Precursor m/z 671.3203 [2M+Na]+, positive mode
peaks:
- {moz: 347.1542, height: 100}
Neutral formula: C17H22F2N2O2
Write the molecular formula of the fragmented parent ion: C34H44F4N4NaO4+
Double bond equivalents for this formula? 7
Instrument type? Bruker timsTOF Pro 2
CE: 20/40/60 eV combined
Collision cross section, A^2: 252.5
